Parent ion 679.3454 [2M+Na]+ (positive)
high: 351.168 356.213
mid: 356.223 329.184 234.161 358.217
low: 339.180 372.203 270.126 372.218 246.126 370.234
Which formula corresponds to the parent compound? C19H24N2O3
Which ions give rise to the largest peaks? 351.168 C19H24N2NaO3+
Connectivity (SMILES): O=C(Cc1ccc(N2CCCC2=O)cc1)N1CC2(CCOCC2)C1
MS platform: Bruker timsTOF Pro 2
Collision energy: 40 eV
Collision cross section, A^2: 262.9
